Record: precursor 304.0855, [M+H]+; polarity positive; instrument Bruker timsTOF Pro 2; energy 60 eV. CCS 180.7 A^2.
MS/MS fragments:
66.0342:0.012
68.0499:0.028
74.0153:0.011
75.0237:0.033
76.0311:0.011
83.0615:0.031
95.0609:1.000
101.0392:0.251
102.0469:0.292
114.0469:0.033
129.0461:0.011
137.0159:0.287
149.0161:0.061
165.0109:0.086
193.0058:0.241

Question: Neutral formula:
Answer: C15H14ClN3O2
Question: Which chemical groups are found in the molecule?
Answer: amide, benzene ring, furan, pyrazole, aryl chloride
Question: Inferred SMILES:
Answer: Cc1c(C(=O)NCc2cnn(C)c2)oc2ccc(Cl)cc12
Question: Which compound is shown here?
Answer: 5-chloro-3-methyl-N-[(1-methyl-1H-pyrazol-4-yl)methyl]-1-benzofuran-2-carboxamide
